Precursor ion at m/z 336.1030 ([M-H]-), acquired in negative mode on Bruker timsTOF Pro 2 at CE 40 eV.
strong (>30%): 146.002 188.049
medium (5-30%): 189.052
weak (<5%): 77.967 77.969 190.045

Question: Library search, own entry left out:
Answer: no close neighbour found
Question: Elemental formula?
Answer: C15H19N3O4S
Question: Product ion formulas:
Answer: 188.049 C6H10N3O2S-, 146.002 C3H4N3O2S-
Question: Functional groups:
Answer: carboxylic acid, sulfonamide, benzene ring, imidazole
Question: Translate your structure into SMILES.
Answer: CC(C)n1cnc(S(=O)(=O)NCc2ccc(CC(=O)O)cc2)c1
